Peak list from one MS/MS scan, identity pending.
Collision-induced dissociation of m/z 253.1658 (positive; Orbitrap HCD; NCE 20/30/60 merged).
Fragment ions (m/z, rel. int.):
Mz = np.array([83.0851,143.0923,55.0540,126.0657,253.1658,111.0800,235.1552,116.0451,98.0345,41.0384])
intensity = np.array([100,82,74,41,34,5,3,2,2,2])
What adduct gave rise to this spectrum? [M+H]+. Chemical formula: C12H20N4O2. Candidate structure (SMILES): O=C(NCCCc1n[nH]c(=O)[nH]1)C1CCCCC1. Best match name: N-[3-(5-oxo-2,5-dihydro-1H-1,2,4-triazol-3-yl)propyl]cyclohexanecarboxamide.
